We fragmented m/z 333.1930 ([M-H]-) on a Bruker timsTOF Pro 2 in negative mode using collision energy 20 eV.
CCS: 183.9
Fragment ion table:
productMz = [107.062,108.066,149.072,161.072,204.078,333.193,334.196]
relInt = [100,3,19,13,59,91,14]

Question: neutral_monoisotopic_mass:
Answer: 334.2005
Question: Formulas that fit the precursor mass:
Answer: C17H26N4O3 (-0.6 ppm), C10H26N10OS (-2.7 ppm), C13H22N10O (+7.4 ppm); 19 CHNOPSFCl formulas within 10 ppm
Question: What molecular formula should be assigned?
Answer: C17H26N4O3
Question: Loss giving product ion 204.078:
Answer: C7H15NO
Question: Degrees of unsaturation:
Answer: 7
Question: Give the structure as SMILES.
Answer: CCOC1CCCN(C(=O)NCCC(=O)Nc2ccc(C)cn2)C1
